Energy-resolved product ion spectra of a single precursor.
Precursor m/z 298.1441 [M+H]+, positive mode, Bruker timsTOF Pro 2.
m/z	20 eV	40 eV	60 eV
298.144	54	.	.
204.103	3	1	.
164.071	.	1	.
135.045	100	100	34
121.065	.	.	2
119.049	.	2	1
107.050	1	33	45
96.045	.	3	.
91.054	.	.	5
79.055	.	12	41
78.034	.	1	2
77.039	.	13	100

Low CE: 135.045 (C8H7O2+) most intense. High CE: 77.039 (C6H5+) most intense.
{"fragments": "135.045 C8H7O2+; 107.050 C7H7O+; 79.055 C6H7+; 77.039 C6H5+", "formula": "C18H19NO3", "name": "2-methyl-5-[(3S)-3-phenoxypyrrolidine-1-carbonyl]phenol", "smiles": "Cc1ccc(C(=O)N2CCC(Oc3ccccc3)C2)cc1O"}
